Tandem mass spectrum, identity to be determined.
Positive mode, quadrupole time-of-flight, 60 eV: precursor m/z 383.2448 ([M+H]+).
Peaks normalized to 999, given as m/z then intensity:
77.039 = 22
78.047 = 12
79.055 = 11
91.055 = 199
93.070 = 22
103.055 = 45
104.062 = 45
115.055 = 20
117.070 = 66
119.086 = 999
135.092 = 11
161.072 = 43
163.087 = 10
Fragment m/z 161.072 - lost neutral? C13H22N2O
Diagnostic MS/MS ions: 91.055 = benzyl/tropylium, 77.039 = phenyl
Neutral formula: C22H30N4O2
Total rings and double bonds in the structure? 10
Deduced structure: Cc1ccc(CNCC2CCn3ncc(C(=O)N4CCOCC4)c3C2)c(C)c1
